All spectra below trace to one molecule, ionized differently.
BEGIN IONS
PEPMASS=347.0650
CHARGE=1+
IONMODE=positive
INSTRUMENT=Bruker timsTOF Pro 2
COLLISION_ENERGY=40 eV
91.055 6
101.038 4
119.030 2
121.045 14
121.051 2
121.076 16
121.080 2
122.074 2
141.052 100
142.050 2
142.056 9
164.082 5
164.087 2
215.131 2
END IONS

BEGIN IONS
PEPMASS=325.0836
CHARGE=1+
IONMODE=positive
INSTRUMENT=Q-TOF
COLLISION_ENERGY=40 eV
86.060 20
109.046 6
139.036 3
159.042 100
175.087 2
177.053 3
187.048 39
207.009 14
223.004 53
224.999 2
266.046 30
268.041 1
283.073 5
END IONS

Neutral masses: 324.0758 from 347.0650 as [M+Na]+, 324.0763 from 325.0836 as [M+H]+.
FORMULA: C12H15F3N2O3S
FRAGMENTS: from the [M+Na]+ precursor, 141.052 C8H7F2+; 121.045 C8H6F+
SMILES: CC(=O)NCCNS(=O)(=O)c1ccc(C)c(C(F)(F)F)c1
